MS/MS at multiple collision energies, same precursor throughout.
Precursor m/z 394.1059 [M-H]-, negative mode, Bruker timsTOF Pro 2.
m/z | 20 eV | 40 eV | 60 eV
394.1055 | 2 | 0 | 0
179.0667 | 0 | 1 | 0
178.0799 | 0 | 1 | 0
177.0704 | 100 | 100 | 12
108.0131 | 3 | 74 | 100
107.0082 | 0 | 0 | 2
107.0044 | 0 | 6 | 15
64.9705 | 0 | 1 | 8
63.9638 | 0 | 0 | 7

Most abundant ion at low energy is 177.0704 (C6H13N2O2S-); at high energy it is 108.0131 (C2H6NO2S-).
formula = C15H20F3N3O4S
smiles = CCNS(=O)(=O)C1CCN(C(=O)NCc2ccc(OC(F)F)c(F)c2)C1
